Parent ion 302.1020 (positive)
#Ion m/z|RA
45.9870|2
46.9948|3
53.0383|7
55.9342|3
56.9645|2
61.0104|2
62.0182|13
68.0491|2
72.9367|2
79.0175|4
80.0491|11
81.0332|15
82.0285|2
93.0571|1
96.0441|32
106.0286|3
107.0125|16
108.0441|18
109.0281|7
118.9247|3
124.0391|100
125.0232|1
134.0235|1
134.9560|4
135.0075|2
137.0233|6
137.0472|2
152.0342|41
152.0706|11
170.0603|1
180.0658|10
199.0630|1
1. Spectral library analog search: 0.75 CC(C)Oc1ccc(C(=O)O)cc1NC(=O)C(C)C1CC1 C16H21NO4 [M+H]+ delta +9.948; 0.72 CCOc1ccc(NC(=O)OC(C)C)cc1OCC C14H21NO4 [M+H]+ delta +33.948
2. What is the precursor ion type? [M+H]+
3. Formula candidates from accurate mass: C16H15NO5 (-1.0 ppm), C12H11F4N5 (-1.1 ppm), C8H17ClFN5O4 (-1.9 ppm), C7H17F2N7S2 (-2.6 ppm); 22 CHNOPSFCl formulas within 5 ppm
4. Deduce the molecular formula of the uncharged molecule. C16H15NO5
5. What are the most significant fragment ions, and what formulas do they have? 180.0658 C9H10NO3+, 152.0706 C8H10NO2+, 152.0342 C7H6NO3+, 124.0391 C6H6NO2+, 108.0441 C6H6NO+, 107.0125 C6H3O2+, 81.0332 C5H5O+, 80.0491 C5H6N+
6. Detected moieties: ester, aniline nitrogen, benzene ring
7. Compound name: ethyl 3-amino-4-(1,3-benzodioxol-5-yloxy)benzoate
8. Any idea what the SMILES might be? CCOC(=O)c1ccc(Oc2ccc3c(c2)OCO3)c(N)c1
9. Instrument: Orbitrap ID-X
10. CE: NCE 60%
